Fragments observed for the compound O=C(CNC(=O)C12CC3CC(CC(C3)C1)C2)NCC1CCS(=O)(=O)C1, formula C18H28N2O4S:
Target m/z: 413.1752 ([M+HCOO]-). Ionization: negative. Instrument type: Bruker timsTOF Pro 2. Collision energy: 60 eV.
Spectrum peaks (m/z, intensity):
{(63.962,8%)[O2S-] (64.970,5%)[HO2S-] (82.066,6%)[C5H8N-] (90.985,5%)[C2H3O2S-] (178.124,7%)[C11H16NO-] (192.140,3%)[C12H18NO-] (217.134,7%)[C13H17N2O-] (218.118,44%)[C13H16NO2-] (235.145,100%)[C13H19N2O2-] (301.192,46%)[C18H25N2O2-] (303.207,18%)[C18H27N2O2-] (367.170,16%)[C18H27N2O4S-]}
CCS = 197.0
